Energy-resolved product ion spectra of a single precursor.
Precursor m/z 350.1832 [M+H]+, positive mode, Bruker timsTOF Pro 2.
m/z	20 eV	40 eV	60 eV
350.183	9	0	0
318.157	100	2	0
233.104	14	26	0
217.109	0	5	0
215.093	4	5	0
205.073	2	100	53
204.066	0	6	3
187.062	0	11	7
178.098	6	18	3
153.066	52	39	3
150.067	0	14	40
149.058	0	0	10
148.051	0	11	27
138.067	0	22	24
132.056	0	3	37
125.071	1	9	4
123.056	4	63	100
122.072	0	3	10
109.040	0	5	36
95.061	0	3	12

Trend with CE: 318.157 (C15H20N5O3+) dominant early, 123.056 (C6H7N2O+) dominant late.
What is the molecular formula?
C16H23N5O4
Compound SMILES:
O(c1cnn(CC)c1)C1COCC1NC(=O)c1cn(C)nc1COC
